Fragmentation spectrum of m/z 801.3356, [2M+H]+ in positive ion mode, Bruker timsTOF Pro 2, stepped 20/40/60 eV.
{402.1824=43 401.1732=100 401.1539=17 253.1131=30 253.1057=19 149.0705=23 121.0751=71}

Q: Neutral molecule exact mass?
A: 400.1648
Q: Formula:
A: C22H20N6O2
Q: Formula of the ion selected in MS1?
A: C44H41N12O4+
Q: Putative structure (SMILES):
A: O=C(Nc1ccccc1)Nc1ccc(-c2noc(C3CCc4cn[nH]c4C3)n2)cc1
